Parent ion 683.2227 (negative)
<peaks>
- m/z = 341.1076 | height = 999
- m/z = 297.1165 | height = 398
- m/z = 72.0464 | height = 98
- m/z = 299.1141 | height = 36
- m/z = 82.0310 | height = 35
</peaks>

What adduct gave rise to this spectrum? [2M-H]-. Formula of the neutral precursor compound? C16H20ClFN2O3. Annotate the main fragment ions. 341.1076 C16H19ClFN2O3-, 72.0464 C3H6NO-. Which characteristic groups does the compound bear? carboxylic acid, amide, tertiary amine, benzene ring, pyrrolidine, aryl fluoride, aryl chloride. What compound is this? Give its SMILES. Fc1cc(C2C(NC(=O)C(C)C(=O)O)CCN2CC)ccc1Cl. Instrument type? Bruker timsTOF Pro 2. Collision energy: 20/40/60 eV combined. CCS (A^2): 260.2.
